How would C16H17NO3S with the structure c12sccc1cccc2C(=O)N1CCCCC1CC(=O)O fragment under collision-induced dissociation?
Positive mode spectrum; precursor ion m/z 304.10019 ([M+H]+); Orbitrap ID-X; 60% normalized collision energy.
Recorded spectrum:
62.01821|2
84.08050|11 [C5H10N+]
89.03834|5 [C7H5+]
109.01044|2
123.02617|3
133.01060|13 [C8H5S+]
151.02121|83
161.00555|100 [C9H5OS+]
